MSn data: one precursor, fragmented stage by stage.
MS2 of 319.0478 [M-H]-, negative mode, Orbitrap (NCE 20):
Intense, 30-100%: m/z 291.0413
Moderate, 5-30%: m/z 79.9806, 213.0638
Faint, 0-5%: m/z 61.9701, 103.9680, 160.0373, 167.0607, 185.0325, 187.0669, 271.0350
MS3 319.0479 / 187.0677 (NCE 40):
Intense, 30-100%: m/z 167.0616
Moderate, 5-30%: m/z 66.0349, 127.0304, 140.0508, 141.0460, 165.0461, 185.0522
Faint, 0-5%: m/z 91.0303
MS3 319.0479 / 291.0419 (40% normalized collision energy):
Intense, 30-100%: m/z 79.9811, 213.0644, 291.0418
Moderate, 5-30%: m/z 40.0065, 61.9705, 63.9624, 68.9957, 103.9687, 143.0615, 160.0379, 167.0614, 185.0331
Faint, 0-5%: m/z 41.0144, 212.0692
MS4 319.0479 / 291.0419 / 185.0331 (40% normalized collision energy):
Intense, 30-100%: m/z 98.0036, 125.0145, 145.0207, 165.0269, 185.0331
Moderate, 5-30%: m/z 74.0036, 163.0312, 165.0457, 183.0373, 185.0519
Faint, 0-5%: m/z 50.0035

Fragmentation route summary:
C11H10F3N4O2S-, minus N2 gives C11H10F3N2O2S-
Formula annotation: C11H11F3N4O2S
Suggested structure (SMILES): NS(=O)(=O)CCc1cn(-c2ccccc2C(F)(F)F)nn1
